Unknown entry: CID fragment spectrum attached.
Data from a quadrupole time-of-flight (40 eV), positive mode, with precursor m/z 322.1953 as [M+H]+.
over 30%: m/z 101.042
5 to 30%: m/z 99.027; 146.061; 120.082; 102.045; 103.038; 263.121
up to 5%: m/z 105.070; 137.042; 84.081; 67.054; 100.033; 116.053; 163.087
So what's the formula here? C17H27N3OS. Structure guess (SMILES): CN(CC)Cc1cccc(CNC(=O)NC2CCCSC2)c1.
